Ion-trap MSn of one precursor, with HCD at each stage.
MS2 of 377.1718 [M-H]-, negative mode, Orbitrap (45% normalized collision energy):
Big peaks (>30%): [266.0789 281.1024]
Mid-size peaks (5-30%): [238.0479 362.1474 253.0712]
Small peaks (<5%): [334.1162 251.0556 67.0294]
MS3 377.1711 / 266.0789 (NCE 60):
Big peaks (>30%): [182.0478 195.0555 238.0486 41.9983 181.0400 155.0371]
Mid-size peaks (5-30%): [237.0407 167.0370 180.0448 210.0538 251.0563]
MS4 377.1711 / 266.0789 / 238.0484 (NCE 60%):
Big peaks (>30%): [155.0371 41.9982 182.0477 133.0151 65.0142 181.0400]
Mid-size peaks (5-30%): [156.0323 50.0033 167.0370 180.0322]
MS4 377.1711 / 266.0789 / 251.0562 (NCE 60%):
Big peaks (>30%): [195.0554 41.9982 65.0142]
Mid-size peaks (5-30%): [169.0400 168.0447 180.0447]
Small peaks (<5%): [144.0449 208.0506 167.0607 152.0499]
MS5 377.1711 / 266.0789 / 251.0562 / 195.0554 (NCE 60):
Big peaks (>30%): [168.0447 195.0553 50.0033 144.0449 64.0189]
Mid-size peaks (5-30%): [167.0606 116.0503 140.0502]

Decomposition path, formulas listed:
C20H21N6O2-, minus C6H11N2 gives C14H10N4O2-, minus C2H4 gives C12H6N4O2-
C20H21N6O2-, minus C6H11N2 gives C14H10N4O2-, minus CH3 gives C13H7N4O2-, minus CN2O gives C12H7N2O-
{"formula": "C20H22N6O2", "smiles": "c1c(NC(=O)c2ccnn2CC)n[nH]c1-c1cc2c(OC)cccc2n1CC"}
